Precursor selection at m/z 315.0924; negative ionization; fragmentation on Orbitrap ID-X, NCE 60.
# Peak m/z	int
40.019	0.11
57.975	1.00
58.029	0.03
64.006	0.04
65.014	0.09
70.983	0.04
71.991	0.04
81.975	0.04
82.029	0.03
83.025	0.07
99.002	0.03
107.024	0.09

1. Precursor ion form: [M-H]-
2. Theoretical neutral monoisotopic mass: 316.0994
3. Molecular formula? C15H16N4O2S
4. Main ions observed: 81.975 C3NS-, 40.019 C2H2N-
5. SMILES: CC(=O)Nc1nc(C(=O)Nc2ccc3c(c2)N(C)CC3)cs1
